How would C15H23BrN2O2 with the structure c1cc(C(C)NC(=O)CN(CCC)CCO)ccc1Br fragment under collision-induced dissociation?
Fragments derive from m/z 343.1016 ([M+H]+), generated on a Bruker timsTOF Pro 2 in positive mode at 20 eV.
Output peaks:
ABUNDANT: [116.1073, 343.1019]
LESS ABUNDANT: [161.1292, 182.9808]
CCS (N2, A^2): 177.0
